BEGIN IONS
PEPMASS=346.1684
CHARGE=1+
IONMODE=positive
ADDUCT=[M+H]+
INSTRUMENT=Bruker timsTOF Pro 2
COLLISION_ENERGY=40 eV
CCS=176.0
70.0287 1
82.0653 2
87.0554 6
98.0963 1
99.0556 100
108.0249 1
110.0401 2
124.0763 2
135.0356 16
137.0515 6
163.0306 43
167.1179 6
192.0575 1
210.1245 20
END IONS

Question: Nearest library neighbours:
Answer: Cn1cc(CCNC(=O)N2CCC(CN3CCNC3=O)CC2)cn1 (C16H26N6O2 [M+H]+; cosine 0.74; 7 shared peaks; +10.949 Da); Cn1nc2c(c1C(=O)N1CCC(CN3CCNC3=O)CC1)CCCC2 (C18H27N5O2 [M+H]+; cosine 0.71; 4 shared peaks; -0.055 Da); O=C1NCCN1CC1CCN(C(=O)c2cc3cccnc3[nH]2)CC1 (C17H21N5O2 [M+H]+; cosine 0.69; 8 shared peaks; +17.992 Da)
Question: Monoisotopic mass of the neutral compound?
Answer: 345.1601
Question: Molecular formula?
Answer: C17H20FN5O2
Question: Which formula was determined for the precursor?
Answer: C17H21FN5O2+
Question: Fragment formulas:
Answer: 210.1245 C10H16N3O2+; 163.0306 C8H4FN2O+; 99.0556 C4H7N2O+
Question: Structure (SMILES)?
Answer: O=C1NCCN1CC1CCN(C(=O)c2ncc3c(F)cccn23)CC1
